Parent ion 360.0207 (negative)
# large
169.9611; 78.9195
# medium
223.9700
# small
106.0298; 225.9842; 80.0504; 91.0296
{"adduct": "[M-H]-", "formula": "C13H12BrN7O", "fragments": "223.9700 C9H7BrNO-, 169.9611 C6H5BrN-, 78.9195 Br-", "diagnostic_ions": "78.9195 = bromide", "smiles": "O=C(CCNc1ccc2nnnn2n1)Nc1ccc(Br)cc1", "instrument": "Bruker timsTOF Pro 2", "collision_energy": "40 eV", "ccs": "176.7"}
